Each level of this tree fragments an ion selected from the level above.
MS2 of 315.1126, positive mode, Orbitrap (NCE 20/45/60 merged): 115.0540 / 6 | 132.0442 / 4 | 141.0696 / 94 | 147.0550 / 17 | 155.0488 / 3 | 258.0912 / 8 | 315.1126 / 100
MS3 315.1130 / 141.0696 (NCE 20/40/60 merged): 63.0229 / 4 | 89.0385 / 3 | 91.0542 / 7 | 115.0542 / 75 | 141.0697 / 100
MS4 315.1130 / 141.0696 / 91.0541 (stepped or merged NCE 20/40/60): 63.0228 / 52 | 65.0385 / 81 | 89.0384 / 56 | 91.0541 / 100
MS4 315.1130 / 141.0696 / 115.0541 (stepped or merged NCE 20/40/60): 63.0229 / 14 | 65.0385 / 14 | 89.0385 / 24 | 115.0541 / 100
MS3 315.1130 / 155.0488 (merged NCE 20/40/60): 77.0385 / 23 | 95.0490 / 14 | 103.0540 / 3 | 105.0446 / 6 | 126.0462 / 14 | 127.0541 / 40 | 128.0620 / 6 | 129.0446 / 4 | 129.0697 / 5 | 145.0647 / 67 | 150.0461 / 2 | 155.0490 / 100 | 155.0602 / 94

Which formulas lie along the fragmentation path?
C20H15N2O2+, minus C9H6N2O2 gives C11H9+, minus C4H2 gives C7H7+
C20H15N2O2+, minus C9H6N2O2 gives C11H9+, minus C2H2 gives C9H7+
C20H15N2O2+, minus C9H8N2O gives C11H7O+
1. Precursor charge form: [M+H]+
2. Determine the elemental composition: C20H14N2O2
3. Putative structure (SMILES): c1cccc2c(=O)n(CC(=O)c3ccc4ccccc4c3)cnc12
